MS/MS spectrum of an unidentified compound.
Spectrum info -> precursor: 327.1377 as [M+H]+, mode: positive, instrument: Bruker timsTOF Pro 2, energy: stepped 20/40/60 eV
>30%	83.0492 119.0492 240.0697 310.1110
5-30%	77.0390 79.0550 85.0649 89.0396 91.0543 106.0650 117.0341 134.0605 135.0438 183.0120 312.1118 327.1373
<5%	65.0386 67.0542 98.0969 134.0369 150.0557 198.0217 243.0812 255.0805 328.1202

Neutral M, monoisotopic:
326.1300
Ion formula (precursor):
C15H23N2O4S+
Fragmentation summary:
310.1110 C15H20NO4S+; 240.0697 C11H14NO3S+; 119.0492 C8H7O+; 91.0543 C7H7+; 83.0492 C5H7O+
Annotation, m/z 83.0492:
C5H7O+
What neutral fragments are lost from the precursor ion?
H3N (ammonia) to 310.1110
Can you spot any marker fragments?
77.0390 = phenyl
Proposed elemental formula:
C15H22N2O4S
Degree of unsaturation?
6
Groups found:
amide, sulfonamide, benzene ring
Name:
5-{ethyl[(oxolan-3-yl)methyl]sulfamoyl}-2-methylbenzamide
Proposed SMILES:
CCN(CC1CCOC1)S(=O)(=O)c1ccc(C)c(C(N)=O)c1
